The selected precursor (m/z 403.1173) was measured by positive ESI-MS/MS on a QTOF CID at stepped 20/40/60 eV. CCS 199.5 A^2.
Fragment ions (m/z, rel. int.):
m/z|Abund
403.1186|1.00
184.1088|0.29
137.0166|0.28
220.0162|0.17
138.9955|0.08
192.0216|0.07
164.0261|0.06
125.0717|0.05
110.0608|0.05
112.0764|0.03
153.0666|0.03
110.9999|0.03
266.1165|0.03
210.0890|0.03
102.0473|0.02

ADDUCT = [M+H]+
FORMULA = C19H19ClN4O4
SMILES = CN1C(=O)NC2(CCN(C(=O)Cc3coc(-c4ccc(Cl)cc4)n3)CC2)C1=O
NAME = 8-{2-[2-(4-chlorophenyl)-1,3-oxazol-4-yl]acetyl}-3-methyl-1,3,8-triazaspiro[4.5]decane-2,4-dione
